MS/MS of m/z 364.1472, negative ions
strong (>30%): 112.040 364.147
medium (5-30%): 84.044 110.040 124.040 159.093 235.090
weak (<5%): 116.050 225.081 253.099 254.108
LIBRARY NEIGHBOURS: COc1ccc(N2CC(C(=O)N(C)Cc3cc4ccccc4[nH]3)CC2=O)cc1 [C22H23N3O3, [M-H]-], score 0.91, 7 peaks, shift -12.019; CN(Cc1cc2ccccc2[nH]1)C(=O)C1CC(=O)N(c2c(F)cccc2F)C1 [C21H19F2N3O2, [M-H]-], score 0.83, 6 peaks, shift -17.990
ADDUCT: [M-H]-
CANDIDATE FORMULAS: C21H20FN3O2 (+1.4 ppm), C19H25FNO3P (-3.1 ppm), C11H21F2N9OS (-3.6 ppm), C13H25ClFN7S (-5.5 ppm), C14H17F2N9O (+5.7 ppm); 74 CHNOPSFCl formulas within 10 ppm
FORMULA: C21H20FN3O2
SMILES: CN(Cc1cc2ccccc2[nH]1)C(=O)C1CC(=O)N(c2ccc(F)cc2)C1
INSTRUMENT: Bruker timsTOF Pro 2
COLLISION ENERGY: stepped 20/40/60 eV
CCS: 209.0
